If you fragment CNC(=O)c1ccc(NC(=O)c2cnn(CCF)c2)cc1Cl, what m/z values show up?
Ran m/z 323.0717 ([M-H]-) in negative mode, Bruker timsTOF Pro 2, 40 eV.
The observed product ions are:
strong (>30%): 90.0354 147.0561 183.0335
medium (5-30%): 93.0466 113.0514 126.0113 132.0324
weak (<5%): 151.9900
